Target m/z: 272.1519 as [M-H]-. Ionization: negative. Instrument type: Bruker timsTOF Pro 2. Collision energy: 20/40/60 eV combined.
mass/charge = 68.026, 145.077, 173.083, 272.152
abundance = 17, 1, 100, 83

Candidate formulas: C14H19N5O (+0.8 ppm), C9H19F4N5 (+5.6 ppm), C8H21F2N5O3 (-7.6 ppm); 9 CHNOPSFCl formulas within 10 ppm. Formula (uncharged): C14H19N5O. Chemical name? 3-amino-2-methyl-N-{3-[(1H-1,2,4-triazol-1-yl)methyl]phenyl}butanamide. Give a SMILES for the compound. CC(N)C(C)C(=O)Nc1cccc(Cn2cncn2)c1.
